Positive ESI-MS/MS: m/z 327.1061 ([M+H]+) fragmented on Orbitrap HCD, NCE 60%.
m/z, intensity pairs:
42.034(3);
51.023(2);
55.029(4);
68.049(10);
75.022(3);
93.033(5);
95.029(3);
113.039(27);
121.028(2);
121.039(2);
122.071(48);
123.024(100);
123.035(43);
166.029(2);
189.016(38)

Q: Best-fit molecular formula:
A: C14H13F3N4O2
Q: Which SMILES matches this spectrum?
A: C1CCn2ncnc2C1NC(=O)c1ccccc1OC(F)(F)F
